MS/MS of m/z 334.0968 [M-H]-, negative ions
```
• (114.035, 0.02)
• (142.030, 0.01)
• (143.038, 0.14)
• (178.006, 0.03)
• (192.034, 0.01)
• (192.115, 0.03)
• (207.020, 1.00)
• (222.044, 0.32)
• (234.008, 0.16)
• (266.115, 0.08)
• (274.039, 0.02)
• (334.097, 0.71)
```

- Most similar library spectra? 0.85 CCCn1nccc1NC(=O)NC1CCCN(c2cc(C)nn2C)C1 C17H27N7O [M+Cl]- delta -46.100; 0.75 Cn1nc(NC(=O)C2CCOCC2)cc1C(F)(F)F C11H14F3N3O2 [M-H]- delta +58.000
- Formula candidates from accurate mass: C13H21NO7S (+0.6 ppm), C16H18ClN3O3 (+1.2 ppm), C10H19F2NO9 (+3.8 ppm), C15H23Cl2NO3 (-4.2 ppm); 34 CHNOPSFCl formulas within 5 ppm
- Identify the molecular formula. C16H18ClN3O3
- Main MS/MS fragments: 234.008 C10H5ClN3O2-, 222.044 C10H9ClN3O-, 178.006 C9H5ClNO-
- Give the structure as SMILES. COc1ccc(Cl)cc1-c1cc(NC(=O)CC2CCOC2)n[nH]1
- Which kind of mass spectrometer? Orbitrap ID-X, MSn scans merged into one pseudo-MS2
- Collision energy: NCE 20/40/45/60 merged
